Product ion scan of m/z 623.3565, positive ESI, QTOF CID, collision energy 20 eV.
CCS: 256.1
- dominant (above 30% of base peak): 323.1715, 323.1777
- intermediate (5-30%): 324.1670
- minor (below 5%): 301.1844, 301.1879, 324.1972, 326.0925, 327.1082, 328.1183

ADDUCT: [2M+Na]+
FORMULA: C18H24N2O2
